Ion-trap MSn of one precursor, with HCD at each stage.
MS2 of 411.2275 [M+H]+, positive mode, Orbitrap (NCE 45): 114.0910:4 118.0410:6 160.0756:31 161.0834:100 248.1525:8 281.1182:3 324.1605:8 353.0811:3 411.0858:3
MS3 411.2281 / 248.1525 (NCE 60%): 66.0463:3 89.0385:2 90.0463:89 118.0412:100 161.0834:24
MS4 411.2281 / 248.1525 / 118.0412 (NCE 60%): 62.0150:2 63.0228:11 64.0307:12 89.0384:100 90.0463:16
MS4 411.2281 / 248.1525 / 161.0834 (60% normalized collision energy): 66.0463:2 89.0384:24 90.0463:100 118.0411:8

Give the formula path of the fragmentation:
C24H31N2O4+, minus C10H11O2 gives C14H20N2O2+, minus C6H14N2O gives C8H6O+
C24H31N2O4+, minus C10H11O2 gives C14H20N2O2+, minus C4H9NO gives C10H11NO+
FORMULA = C24H30N2O4
SMILES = CC1(C)Cc2cccc(OCc3ccc(C(=O)NCCN4CCOCC4)cc3)c2O1
